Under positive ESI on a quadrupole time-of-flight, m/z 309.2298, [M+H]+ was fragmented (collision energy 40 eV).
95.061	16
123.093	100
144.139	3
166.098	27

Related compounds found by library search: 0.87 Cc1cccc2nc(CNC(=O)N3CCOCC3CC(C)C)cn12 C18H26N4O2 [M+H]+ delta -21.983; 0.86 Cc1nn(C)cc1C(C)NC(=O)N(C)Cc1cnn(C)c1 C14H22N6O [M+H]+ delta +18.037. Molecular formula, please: C16H28N4O2. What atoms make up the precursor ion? C16H29N4O2+. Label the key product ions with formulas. 166.098 C8H12N3O+, 123.093 C7H11N2+, 95.061 C5H7N2+. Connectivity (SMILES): N(C(=O)N1CCCOC(C(C)C)C1)C(C)c1nccn1CC.
